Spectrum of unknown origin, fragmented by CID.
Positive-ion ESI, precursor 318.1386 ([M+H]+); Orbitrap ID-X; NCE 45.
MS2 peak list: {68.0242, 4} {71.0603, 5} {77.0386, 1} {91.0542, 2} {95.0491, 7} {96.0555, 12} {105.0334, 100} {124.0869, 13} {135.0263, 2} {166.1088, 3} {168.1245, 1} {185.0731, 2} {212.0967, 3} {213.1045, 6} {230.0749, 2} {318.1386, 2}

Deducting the [M+H]+ adduct from the precursor gives 318.1386 - 1.0073 = 317.1313 Da.
Formula: C15H19N5OS, +0.9 ppm, RDBE 9 (one of 21 candidates at 5 ppm).
Fragment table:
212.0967 C8H14N5S+, loss of C7H6O
166.1088 C7H12N5+, loss of C8H8OS
105.0334 C7H5O+, loss of C8H15N5S; benzoyl
All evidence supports C15H19N5OS with the connectivity c1ccc(C(=O)CSc2nc(NCC)nc(NCC)n2)cc1.
